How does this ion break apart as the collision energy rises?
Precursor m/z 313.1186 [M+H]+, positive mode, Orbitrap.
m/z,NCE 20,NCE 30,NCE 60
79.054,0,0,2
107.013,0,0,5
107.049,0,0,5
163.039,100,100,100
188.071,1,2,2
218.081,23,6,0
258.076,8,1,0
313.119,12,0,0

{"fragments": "218.081 C12H12NO3+, 163.039 C9H7O3+", "formula": "C17H16N2O4", "smiles": "O=C(c1cccc2c1OCCO2)N1CC(Oc2ccncc2)C1", "name": "4-{[1-(2,3-dihydro-1,4-benzodioxine-5-carbonyl)azetidin-3-yl]oxy}pyridine"}
